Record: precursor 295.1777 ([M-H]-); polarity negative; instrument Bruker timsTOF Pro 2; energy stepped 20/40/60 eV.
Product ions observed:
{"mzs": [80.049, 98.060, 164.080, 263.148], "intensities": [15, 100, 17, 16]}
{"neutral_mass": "296.1848", "precursor_ion": "C14H23N4O3-", "fragments": "98.060 C5H8NO-; 80.049 C5H6N-", "formula": "C14H24N4O3", "rdbe": "5", "groups": "methoxy; urea; morpholine; pyrazole", "smiles": "COCC1COCCN1C(=O)Nc1cn(C)nc1C(C)C"}
